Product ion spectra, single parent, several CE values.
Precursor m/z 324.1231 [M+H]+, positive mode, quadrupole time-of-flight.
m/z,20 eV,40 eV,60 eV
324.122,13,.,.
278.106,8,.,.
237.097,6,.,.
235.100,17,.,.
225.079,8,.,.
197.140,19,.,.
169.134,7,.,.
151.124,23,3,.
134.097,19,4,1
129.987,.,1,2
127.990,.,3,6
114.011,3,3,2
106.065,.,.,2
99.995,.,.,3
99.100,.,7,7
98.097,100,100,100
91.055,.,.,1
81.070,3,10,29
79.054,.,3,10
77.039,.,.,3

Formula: C14H18ClN5O2
Smiles: [nH]1cc(Cl)cc1C(=O)NC1CCCCC1n1cc(CO)nn1
